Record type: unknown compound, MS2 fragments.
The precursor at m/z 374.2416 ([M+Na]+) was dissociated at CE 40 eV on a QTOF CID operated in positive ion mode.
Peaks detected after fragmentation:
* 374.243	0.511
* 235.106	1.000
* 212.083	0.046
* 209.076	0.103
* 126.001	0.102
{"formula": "C19H33N3O3", "smiles": "O(C)CCC(=O)N1CCC(NC(=O)N2C(C)CC3CCCCC32)CC1"}
